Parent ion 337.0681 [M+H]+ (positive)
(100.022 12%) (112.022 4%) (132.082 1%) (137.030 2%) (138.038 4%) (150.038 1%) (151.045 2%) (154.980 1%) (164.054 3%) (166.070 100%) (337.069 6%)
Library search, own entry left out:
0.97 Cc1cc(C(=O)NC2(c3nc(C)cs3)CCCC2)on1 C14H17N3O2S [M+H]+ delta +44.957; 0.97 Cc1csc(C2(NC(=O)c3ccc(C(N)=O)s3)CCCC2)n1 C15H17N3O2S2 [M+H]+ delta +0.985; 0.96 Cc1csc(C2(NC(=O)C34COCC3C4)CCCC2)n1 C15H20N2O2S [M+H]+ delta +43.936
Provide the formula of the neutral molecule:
C15H16N2O3S2
Major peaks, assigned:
166.070 C9H12NS+, 164.054 C9H10NS+, 138.038 C7H8NS+, 112.022 C5H6NS+, 100.022 C4H6NS+
Connectivity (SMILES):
O=C(NC1(c2nc(C)cs2)CCCC1)c1ccc(C(=O)O)s1
Instrument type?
Bruker timsTOF Pro 2
Collision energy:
20/40/60 eV combined
CCS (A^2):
176.8
